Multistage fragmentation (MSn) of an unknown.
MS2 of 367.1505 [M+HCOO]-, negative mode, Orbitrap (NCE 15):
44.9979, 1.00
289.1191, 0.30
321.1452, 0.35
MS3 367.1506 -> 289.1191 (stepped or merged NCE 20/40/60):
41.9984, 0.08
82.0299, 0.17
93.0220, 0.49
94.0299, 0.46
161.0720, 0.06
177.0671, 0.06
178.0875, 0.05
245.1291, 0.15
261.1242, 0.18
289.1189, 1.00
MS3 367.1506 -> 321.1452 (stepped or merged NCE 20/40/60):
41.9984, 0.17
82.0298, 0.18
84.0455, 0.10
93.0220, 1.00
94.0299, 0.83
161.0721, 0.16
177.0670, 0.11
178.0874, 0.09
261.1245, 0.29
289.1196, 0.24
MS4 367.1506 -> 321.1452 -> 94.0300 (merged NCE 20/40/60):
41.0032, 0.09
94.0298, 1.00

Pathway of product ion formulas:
C17H23N2O7- -(C2H6O3)-> C15H17N2O4-
C17H23N2O7- -(CH2O2)-> C16H21N2O5- -(C11H17NO4)-> C5H4NO-
Q: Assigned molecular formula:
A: C16H22N2O5
Q: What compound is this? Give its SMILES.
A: COC(=O)CCCNC(=O)c1ccnc(OC2CCOCC2)c1
